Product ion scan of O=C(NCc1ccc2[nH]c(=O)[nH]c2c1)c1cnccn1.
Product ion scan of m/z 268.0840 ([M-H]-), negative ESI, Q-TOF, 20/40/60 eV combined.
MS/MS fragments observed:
INTENSE (30-100%): 145.0402
MODERATE (5-30%): 117.0468	122.0356	268.0847
